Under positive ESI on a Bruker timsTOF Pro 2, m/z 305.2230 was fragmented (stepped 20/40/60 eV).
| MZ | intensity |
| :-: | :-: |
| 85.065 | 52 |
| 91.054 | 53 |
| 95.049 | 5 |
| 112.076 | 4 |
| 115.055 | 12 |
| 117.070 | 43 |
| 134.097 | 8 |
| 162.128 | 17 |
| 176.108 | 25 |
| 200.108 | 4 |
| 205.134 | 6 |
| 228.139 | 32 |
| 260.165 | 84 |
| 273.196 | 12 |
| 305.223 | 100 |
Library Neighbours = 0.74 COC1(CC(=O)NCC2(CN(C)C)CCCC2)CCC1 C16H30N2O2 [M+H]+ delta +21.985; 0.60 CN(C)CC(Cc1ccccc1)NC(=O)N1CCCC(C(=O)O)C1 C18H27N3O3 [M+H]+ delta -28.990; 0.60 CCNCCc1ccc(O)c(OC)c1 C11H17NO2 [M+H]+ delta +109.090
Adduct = [M+H]+
Formula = C18H28N2O2
Diagnostic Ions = 91.054 = benzyl/tropylium
Name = N-[1-(dimethylamino)-3-phenylpropan-2-yl]-2-(1-methoxycyclobutyl)acetamide
Smiles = COC1(CC(=O)NC(Cc2ccccc2)CN(C)C)CCC1
